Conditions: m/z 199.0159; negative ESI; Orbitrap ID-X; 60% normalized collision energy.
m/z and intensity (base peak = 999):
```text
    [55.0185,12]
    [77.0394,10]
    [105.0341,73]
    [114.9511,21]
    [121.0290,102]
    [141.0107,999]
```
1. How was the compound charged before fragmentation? [M-H]-
2. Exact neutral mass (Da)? 200.0240
3. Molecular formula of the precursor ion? C9H8ClO3-
4. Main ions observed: 141.0107 C7H6ClO-, 121.0290 C7H5O2-, 105.0341 C7H5O-
5. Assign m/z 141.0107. C7H6ClO-
6. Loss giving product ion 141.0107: C2H2O2
7. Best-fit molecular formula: C9H9ClO3
8. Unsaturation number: 5
9. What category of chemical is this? Benzene and substituted derivatives / Phenoxyacetic acid derivatives
10. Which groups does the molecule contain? carboxylic acid, benzene ring, aryl chloride
11. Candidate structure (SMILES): C(Oc1ccc(Cl)cc1C)C(=O)O
12. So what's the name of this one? MCPA
